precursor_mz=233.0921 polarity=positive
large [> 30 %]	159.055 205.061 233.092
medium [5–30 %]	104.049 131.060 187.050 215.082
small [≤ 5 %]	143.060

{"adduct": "[M+H]+", "candidate_formulas": "C12H12N2O3 (+0.1 ppm), C10H14F2N2S (+1.1 ppm), C9H16ClF3O (+2.8 ppm), C9H13FN2O4 (-4.8 ppm); 8 CHNOPSFCl formulas within 5 ppm", "formula": "C12H12N2O3", "precursor_ion": "C12H13N2O3+", "class": "Diazanaphthalenes / Naphthyridines", "np_class": "Alkaloids / Nicotinic acid alkaloids / Pyridine alkaloids", "smiles": "O=c1c(C(=O)O)cn(CC)c2nc(C)ccc12", "name": "nalidixic acid", "reported_from": "Phaseolus vulgaris", "instrument": "Orbitrap ID-X", "collision_energy": "merged NCE 20/45/60"}
